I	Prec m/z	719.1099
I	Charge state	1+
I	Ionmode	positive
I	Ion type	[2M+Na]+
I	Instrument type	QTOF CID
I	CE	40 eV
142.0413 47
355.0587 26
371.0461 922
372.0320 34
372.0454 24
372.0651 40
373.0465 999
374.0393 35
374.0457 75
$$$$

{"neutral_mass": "348.0586", "formula": "C15H17BrN4O", "precursor_ion": "C30H34Br2N8NaO2+", "smiles": "Cc1c(Br)cccc1C(=O)NCCc1nncn1C1CC1"}
